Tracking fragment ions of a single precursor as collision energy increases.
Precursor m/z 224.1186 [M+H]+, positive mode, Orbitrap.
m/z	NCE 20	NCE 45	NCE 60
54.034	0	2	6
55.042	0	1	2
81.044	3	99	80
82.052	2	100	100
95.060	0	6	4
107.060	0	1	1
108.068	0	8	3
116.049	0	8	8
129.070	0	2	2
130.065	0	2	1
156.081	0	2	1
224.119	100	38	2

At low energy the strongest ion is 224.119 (C14H14N3+), but at high energy 82.052 (C4H6N2+) outgrows it.
- Fragmentation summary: 82.052 C4H6N2+, 81.044 C4H5N2+
- Formula: C14H13N3
- Structure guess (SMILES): c1ncn2c1CCCC2c1ccc(C#N)cc1
- Give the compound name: Fadrozole
